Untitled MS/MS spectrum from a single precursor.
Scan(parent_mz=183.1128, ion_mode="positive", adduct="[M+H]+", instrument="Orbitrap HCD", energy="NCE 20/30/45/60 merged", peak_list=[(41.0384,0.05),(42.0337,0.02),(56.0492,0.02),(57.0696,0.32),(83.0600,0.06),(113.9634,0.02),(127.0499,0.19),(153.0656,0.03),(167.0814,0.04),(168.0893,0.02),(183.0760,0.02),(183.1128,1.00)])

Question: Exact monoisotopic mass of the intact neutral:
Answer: 182.1055
Question: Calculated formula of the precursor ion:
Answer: C9H15N2O2+
Question: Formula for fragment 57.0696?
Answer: C4H9+
Question: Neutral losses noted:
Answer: C4H8 (butene) to 127.0499
Question: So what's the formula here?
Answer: C9H14N2O2
Question: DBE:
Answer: 4
Question: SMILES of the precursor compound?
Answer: Cn1nc(C(C)(C)C)cc1C(=O)O
